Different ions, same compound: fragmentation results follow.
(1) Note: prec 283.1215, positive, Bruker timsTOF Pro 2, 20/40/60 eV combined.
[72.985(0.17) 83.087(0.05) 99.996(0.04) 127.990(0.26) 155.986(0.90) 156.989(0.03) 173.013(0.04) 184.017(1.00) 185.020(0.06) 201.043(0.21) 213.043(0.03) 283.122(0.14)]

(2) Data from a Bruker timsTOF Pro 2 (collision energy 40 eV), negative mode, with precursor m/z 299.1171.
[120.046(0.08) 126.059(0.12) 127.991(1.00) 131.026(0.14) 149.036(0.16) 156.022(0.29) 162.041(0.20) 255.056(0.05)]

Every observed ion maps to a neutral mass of 300.1248 from 283.1215 as [M+H-H2O]+; 300.1244 from 299.1171 as [M-H]-.
Formula	C14H21ClN2O3
Fragments	from the [M+H-H2O]+ precursor, 201.043 C8H10ClN2O2+, 184.017 C8H7ClNO2+, 155.986 C6H3ClNO2+, 127.990 C5H3ClNO+, 83.087 C6H11+
Smiles	CCOc1ncc(C(=O)NCC(C)(O)C(C)C)cc1Cl
Name	5-chloro-6-ethoxy-N-(2-hydroxy-2,3-dimethylbutyl)pyridine-3-carboxamide
